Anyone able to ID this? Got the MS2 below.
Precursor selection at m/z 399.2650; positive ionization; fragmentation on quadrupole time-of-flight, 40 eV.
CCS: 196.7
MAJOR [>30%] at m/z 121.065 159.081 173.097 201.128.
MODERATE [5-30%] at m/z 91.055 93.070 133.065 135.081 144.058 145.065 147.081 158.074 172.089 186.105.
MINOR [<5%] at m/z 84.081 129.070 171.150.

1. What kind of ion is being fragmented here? [M+H]+
2. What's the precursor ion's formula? C24H35N2O3+
3. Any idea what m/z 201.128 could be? C14H17O+
4. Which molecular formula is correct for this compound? C24H34N2O3
5. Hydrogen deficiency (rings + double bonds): 9
6. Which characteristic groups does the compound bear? amide, methoxy, benzene ring, piperidine
7. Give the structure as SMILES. CCCC(=O)NC1CCCN(C(=O)C2(c3ccc(OC)cc3)CC3(CCC3)C2)C1
